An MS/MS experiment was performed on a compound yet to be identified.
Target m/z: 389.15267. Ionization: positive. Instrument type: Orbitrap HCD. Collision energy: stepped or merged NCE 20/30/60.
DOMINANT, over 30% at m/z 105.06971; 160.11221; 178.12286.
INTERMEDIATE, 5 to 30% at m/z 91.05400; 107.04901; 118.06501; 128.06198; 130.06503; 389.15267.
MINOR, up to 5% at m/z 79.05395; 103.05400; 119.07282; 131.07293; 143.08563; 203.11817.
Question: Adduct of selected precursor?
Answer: [M+H]+
Question: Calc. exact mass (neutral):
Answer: 388.1457
Question: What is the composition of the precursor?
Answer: C20H25N2O4S+
Question: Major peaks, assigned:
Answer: 178.12286 C11H16NO+; 160.11221 C11H14N+; 105.06971 C8H9+
Question: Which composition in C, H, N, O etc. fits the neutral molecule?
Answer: C20H24N2O4S
Question: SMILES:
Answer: CC1CN(C(=O)NCc2ccc(S(C)(=O)=O)cc2)CC(c2ccccc2)O1
